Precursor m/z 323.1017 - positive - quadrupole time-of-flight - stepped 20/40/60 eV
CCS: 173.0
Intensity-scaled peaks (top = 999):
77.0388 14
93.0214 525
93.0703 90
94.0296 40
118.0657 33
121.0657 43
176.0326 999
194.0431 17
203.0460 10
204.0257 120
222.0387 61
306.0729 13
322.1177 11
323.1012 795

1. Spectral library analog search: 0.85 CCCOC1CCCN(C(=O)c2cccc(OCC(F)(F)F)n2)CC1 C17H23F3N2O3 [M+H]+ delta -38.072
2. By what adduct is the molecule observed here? [M+H-H2O]+
3. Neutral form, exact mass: 340.1035
4. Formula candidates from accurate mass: C9H21ClF3N4O2P (+2.1 ppm), C9H18FN6O5P (-3.1 ppm), C16H15F3N2O3 (+4.4 ppm), C16H21FN2OS2 (-8.7 ppm), C13H16N4O7 (+9.1 ppm); 85 CHNOPSFCl formulas within 10 ppm
5. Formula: C16H15F3N2O3
6. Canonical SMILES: C(Oc1cccc(C(=O)NCc2ccccc2CO)n1)C(F)(F)F
